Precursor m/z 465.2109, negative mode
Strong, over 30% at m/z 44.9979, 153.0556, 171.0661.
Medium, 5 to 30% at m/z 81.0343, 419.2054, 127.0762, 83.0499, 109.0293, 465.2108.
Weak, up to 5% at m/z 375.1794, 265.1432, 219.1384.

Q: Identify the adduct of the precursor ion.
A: [M+HCOO]-
Q: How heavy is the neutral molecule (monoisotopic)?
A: 420.2148
Q: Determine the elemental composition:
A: C23H32O7
Q: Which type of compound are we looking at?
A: Organoheterocyclic compounds / Naphthofurans
Q: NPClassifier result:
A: Terpenoids > Sesquiterpenoids
Q: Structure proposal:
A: CC(O)C(O)C=CC=CC(=O)OC1C=C2COC(=O)C2(O)C2(C)CCCC(C)(C)C12
Q: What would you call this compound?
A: threo-6'-Hydroxyustusolate C
Q: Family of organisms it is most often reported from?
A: Trichocomaceae
Q: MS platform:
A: Orbitrap ID-X
Q: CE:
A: stepped or merged NCE 15/20/30/60
